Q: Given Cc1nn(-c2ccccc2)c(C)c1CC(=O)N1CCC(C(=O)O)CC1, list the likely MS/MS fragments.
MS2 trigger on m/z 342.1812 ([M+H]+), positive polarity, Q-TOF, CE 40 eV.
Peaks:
342.183;16.2 (C19H24N3O3+)
213.103;9.8 (C13H13N2O+)
185.108;100.0 (C12H13N2+)
144.082;5.1
130.087;2.0 (C6H12NO2+)
112.077;2.4 (C6H10NO+)
Collision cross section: 189.1
